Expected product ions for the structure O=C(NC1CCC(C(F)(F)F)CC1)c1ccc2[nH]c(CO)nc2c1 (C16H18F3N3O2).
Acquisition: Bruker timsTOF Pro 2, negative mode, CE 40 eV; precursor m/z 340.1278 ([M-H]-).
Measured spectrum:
310.118: 100 <C15H15F3N3O-> / 117.046: 40 <C7H5N2-> / 340.129: 21 <C16H17F3N3O2-> / 290.111: 14 <C15H14F2N3O-> / 160.052: 6 <C8H6N3O->
Collision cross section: 184.0
